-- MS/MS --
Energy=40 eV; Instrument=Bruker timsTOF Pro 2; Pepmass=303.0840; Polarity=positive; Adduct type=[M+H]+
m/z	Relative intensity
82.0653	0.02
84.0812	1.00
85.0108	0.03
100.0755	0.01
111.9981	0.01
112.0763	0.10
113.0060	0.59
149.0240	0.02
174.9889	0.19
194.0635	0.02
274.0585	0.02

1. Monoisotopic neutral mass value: 302.0759
2. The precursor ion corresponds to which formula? C12H19N2O3S2+
3. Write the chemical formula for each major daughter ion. 174.9889 C6H7O2S2+; 112.0763 C6H10NO+; 84.0812 C5H10N+
4. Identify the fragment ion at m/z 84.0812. C5H10N+
5. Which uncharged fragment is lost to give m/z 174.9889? C6H12N2O
6. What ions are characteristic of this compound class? 84.0812 = tetrahydropyridinium (piperidine type)
7. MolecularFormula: C12H18N2O3S2
8. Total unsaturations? 5
9. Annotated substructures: amide, secondary amine, piperidine, thiophene
10. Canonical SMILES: C(=O)(NCc1ccc(S(C)(=O)=O)s1)C1CCCNC1
